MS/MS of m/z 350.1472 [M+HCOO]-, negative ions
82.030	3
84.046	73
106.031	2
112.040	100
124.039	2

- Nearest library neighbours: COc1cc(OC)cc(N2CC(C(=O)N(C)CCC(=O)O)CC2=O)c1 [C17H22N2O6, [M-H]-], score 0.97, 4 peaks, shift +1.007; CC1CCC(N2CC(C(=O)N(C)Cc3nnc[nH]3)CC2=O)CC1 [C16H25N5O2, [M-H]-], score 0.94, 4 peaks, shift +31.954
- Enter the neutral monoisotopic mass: 305.1488
- Formula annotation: C14H19N5O3
- Top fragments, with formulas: 112.040 C5H6NO2-; 84.046 C4H6NO-; 82.030 C4H4NO-
- What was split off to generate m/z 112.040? C10H14N4O3
- double_bond_equivalents: 8
- Write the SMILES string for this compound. CNC(=O)C1CC(=O)N(C2CN(C(=O)c3ccnn3C)C2)C1
- Instrument: Bruker timsTOF Pro 2
- Which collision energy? 60 eV
- Collision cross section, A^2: 182.7
